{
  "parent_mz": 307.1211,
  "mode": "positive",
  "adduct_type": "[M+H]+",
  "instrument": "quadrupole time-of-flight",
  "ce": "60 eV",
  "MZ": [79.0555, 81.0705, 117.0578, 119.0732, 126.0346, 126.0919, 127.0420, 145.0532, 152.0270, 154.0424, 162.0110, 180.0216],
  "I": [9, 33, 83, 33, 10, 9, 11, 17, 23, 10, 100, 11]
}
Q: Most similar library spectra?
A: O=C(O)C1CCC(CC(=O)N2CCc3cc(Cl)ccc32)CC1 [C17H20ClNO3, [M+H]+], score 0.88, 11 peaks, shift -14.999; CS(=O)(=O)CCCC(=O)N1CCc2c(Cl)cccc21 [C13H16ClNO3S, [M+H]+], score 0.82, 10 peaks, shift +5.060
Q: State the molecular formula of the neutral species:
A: C16H19ClN2O2
Q: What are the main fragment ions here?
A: 162.0110 C9H5ClN+, 119.0732 C8H9N+, 117.0578 C8H7N+
Q: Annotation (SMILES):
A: NC(=O)C1CCCC(C(=O)N2CCc3cc(Cl)ccc32)C1
